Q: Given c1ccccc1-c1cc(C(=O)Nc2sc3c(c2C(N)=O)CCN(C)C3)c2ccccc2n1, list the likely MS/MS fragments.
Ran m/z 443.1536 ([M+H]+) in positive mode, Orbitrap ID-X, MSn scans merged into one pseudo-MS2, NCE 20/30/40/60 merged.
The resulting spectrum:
152.0527 11 C8H10NS+
204.0808 3 C15H10N+
205.0887 11 C15H11N+
231.0918 7 C16H11N2+
237.0786 4
247.0866 2 C16H11N2O+
275.0817 84
291.0588 5
312.0841 3
326.0871 2 C21H14N2S+
355.0897 4 C22H15N2OS+
383.0847 57 C23H15N2O2S+
400.1114 46 C23H18N3O2S+
426.1266 100 C25H20N3O2S+
443.1533 42 C25H23N4O2S+
